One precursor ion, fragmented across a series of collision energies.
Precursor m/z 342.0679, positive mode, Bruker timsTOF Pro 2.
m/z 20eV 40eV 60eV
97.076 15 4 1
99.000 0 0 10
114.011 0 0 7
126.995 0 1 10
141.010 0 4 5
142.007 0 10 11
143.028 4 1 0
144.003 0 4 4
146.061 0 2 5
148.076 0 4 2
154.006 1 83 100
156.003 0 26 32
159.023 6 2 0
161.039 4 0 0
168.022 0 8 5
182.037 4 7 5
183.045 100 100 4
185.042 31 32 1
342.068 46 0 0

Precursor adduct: [M+H]+. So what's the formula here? C14H16ClN3O3S. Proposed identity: 8-chloro-4-[(1,2-dimethyl-1H-imidazol-4-yl)sulfonyl]-2-methyl-3,4-dihydro-2H-1,4-benzoxazine. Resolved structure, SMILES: O=S(=O)(c1cn(C)c(C)n1)N1CC(C)Oc2c(Cl)cccc21.
